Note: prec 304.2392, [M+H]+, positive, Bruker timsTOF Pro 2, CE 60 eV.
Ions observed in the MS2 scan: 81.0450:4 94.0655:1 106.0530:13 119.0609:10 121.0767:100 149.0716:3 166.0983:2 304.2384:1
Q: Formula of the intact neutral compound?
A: C18H29N3O
Q: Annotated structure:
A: C1CCCCC1C(C)(C)CNC(=O)C1CCn2ccnc2C1
